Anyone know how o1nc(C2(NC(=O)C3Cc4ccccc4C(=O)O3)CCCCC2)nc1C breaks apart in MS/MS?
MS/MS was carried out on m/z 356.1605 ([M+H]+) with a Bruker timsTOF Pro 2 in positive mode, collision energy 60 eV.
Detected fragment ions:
ms2 = {77.039: (28, "C6H5+"), 79.054: (88, "C6H7+"), 81.070: (100, "C6H9+"), 91.054: (74, "C7H7+"), 95.060: (18, "C5H7N2+"), 96.081: (9, "C6H10N+"), 98.097: (10, "C6H12N+"), 103.055: (14, "C8H7+"), 106.065: (30, "C7H8N+"), 119.049: (79, "C8H7O+"), 123.092: (60, "C7H11N2+"), 131.049: (19, "C9H7O+")}
